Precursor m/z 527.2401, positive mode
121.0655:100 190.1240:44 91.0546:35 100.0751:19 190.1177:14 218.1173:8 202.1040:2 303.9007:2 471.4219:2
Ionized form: [2M+H]+. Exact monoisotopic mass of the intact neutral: 263.1158. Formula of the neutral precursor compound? C14H17NO4. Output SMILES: O=C(O)C1CCCN1C(=O)COc1cccc(C)c1. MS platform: Bruker timsTOF Pro 2. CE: 60 eV. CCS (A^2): 219.9.
